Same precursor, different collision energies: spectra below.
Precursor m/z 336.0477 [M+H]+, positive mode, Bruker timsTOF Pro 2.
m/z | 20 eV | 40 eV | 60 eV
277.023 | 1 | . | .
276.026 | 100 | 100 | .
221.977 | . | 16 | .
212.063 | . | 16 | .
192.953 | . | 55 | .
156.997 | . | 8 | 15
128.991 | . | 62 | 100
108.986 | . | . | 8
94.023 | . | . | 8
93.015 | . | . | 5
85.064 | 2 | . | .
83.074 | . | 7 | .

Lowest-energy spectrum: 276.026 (C11H12ClFNO2S+) on top. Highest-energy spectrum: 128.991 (C6H3ClF+) on top.
1. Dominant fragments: 276.026 C11H12ClFNO2S+; 192.953 C6H3ClFO2S+; 128.991 C6H3ClF+
2. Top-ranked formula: C13H15ClFNO4S
3. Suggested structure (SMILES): O=C(O)CC1CCCCN1S(=O)(=O)c1cc(F)cc(Cl)c1
